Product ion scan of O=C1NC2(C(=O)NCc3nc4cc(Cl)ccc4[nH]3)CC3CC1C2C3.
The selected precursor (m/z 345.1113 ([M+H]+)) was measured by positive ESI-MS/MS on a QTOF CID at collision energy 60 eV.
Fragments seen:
pk 67.054 0.05
pk 77.039 0.16
pk 80.049 0.07
pk 91.054 0.18
pk 93.070 0.17
pk 94.067 0.06
pk 95.049 0.10
pk 102.034 0.03
pk 108.081 0.07
pk 111.000 0.06
pk 129.045 0.03
pk 136.076 0.30
pk 138.011 0.18
pk 165.022 1.00
Ion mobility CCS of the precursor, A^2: 188.0
